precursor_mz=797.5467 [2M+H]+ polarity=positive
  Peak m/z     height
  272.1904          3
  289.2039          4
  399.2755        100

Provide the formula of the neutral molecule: C23H34N4O2
What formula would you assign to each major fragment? 399.2755 C23H35N4O2+, 289.2039 C16H25N4O+
Detected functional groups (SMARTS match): amide, pyrrolidine, imidazole
Inferred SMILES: Cn1c(C2CCCN2C(=O)C2CN(C(=O)C3CCCCC3)C2)nc2c1CCCC2
Instrument: Bruker timsTOF Pro 2
Which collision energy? 60 eV
Collision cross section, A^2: 275.2
